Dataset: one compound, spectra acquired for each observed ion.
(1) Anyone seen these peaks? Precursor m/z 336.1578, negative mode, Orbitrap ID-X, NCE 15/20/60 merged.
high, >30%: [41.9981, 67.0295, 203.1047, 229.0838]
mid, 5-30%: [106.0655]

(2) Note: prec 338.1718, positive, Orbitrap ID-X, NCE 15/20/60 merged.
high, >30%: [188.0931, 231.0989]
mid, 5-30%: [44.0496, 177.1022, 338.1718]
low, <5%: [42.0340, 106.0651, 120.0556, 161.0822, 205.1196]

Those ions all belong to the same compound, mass 337.1651 from 336.1578 as [M-H]-; 337.1645 from 338.1718 as [M+H]+.
What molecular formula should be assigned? C17H19N7O
Identify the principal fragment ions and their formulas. from the [M+H]+ precursor, 231.0989 C10H11N6O+, 188.0931 C9H10N5+, 177.1022 C10H13N2O+, 120.0556 C6H6N3+, 44.0496 C2H6N+
Structure, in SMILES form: Cc1ccc(NC(=O)NCCNc2ccc(-n3cccn3)nn2)cc1
Can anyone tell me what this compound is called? 1-(2-((6-(1H-pyrazol-1-yl)pyridazin-3-yl)amino)ethyl)-3-(p-tolyl)urea
